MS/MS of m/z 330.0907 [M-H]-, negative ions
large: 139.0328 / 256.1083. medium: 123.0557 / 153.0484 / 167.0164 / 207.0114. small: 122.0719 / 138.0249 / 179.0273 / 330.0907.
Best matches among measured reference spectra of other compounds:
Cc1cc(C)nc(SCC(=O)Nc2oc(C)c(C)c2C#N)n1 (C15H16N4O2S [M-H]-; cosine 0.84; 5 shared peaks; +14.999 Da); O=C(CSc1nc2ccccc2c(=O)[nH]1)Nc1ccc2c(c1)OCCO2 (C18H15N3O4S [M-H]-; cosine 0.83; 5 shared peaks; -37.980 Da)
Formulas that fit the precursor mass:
C9H11F6N7 (-0.1 ppm), C12H21F3NO2PS (-0.9 ppm), C16H20ClF2NS (+2.0 ppm), C16H17N3O3S (-3.3 ppm), C9H22N3O6PS (+3.9 ppm); 33 CHNOPSFCl formulas within 5 ppm
Give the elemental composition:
C16H17N3O3S
Interpret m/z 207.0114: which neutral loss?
C6H9N3
Predicted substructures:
ester, amide, methoxy, thioether, benzene ring, pyrimidine
Inferred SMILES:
COC(=O)c1cccc(NC(=O)CSc2cc(C)nc(C)n2)c1
Instrument:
Orbitrap ID-X
CE:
NCE 30
